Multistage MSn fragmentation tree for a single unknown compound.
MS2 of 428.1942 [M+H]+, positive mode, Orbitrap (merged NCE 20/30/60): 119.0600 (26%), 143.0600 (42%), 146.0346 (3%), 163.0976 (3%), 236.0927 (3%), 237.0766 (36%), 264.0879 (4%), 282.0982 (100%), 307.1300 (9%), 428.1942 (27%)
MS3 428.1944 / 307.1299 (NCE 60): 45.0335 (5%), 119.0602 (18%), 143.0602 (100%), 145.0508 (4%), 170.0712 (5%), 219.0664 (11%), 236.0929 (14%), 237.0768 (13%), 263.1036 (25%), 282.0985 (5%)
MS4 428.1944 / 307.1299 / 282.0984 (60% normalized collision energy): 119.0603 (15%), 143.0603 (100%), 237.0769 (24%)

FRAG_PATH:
C22H22N9O+, minus C6H7N3 gives C16H15N6O+
Give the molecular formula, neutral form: C22H21N9O. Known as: N-PHENYL-6-{4-[4-(PYRIMIDIN-2-YL)PIPERAZINE-1-CARBONYL]-1H-IMIDAZOL-1-YL}PYRIMIDIN-4-AMINE. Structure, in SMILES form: O=C(c1cn(-c2cc(Nc3ccccc3)ncn2)cn1)N1CCN(c2ncccn2)CC1.
